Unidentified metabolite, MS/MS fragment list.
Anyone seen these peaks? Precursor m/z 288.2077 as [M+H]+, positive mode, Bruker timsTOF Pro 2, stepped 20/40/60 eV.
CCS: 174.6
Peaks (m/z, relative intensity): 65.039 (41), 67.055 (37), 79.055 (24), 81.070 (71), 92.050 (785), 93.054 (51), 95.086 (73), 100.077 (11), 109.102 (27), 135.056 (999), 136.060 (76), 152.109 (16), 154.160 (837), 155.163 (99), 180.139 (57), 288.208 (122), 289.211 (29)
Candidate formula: C17H25N3O. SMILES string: O=C(NCc1ccccn1)N1CCC2(CCCCC2)CC1.
